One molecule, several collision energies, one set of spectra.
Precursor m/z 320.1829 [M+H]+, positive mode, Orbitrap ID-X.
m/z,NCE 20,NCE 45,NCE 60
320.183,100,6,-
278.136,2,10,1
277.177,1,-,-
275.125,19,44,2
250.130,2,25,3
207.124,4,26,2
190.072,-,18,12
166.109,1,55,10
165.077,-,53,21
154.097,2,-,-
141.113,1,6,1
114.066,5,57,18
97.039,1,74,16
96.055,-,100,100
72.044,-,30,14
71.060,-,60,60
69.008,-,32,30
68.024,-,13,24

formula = C14H21N7O2
smiles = n1c(NCC)nc(N(C)C)nc1Oc1ccc(OCCC)nn1
name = 4-N-ethyl-2-N,2-N-dimethyl-6-(6-propoxypyridazin-3-yl)oxy-1,3,5-triazine-2,4-diamine
